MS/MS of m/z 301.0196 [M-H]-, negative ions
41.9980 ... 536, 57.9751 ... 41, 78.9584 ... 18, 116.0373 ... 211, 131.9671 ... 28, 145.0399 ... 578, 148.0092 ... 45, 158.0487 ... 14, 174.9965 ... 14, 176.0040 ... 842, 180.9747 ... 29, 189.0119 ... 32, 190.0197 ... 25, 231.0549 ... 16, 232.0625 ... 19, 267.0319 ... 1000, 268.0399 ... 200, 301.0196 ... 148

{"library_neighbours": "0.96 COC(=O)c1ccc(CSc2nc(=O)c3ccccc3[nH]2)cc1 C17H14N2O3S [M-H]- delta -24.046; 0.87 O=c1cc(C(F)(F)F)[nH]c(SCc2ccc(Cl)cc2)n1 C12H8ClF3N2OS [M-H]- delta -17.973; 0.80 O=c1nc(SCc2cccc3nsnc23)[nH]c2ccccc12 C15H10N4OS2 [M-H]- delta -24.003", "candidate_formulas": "C11H9F2N2O4P (+0.3 ppm), C16H12ClO2P (+1.8 ppm), C13H13ClFO3P (-2.0 ppm), C7H10Cl2F2N6O (+2.5 ppm), C15H11ClN2OS (-3.9 ppm); 35 CHNOPSFCl formulas within 5 ppm", "formula": "C15H11ClN2OS", "diagnostic_ions": "41.9980 = cyanate", "rdbe": "11", "smiles": "O=c1nc(SCc2cccc(Cl)c2)[nH]c2ccccc12", "instrument": "Orbitrap ID-X", "collision_energy": "NCE 45"}
